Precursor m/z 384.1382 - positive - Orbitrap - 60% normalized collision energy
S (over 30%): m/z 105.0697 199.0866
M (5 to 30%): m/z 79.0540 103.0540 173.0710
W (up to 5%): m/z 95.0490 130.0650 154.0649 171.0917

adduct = [M+H]+
neutral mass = 383.1304
precursor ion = C20H22N3O3S+
fragments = 199.0866 C12H11N2O+, 105.0697 C8H9+, 79.0540 C6H7+
formula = C20H21N3O3S
rdbe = 12
groups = sulfonamide; benzene ring
smiles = O=c1ccc(-c2ccccc2)nn1CCNS(=O)(=O)CCc1ccccc1
